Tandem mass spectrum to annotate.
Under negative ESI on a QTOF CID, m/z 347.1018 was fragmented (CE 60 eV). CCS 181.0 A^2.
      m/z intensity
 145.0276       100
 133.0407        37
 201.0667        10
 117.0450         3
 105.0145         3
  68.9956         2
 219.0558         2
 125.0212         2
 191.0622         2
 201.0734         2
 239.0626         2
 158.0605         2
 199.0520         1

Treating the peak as [M-H]- leaves a neutral of 347.1018 + 1.0073 = 348.1091 Da.
Within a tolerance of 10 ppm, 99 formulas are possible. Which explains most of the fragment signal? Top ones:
C11H15F3N8S -0.5 ppm, 100%
C13H13FN8O3 -1.1 ppm, 99%
C18H15F3N2O2 +1.5 ppm, 100%
Both C18H15F3N2O2 and C11H15F3N8S annotate the same product ions, yet the formula is C18H15F3N2O2 (+1.5 ppm, RDBE 11).
Product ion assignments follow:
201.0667 C11H9N2O2-, loss of C7H5F3
145.0276 C7H4F3-, loss of C11H10N2O2
133.0407 C7H5N2O-, loss of C11H9F3O
117.0450 C7H5N2-, loss of C11H9F3O2
For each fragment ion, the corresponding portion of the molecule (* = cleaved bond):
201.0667 *C(=O)Nc1cccc(NC(=O)C2CC2)c1
145.0276 *c1ccccc1C(F)(F)F
Confirmed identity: N-(3-cyclopropaneamidophenyl)-2-(trifluoromethyl)benzamide, C18H15F3N2O2, O=C(Nc1cccc(NC(=O)C2CC2)c1)c1ccccc1C(F)(F)F
